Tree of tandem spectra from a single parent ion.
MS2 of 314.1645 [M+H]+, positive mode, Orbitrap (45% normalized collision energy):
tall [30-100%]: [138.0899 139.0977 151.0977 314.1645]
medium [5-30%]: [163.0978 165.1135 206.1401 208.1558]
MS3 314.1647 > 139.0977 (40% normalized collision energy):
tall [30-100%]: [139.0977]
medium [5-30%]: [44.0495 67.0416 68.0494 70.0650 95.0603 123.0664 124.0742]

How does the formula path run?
C13H24N5O2S+ -(C7H13NO2S)-> C6H11N4+
What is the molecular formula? C13H23N5O2S. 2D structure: c1nnc(N2CCN(S(=O)(=O)CCC)CC2)cc1N(C)C.
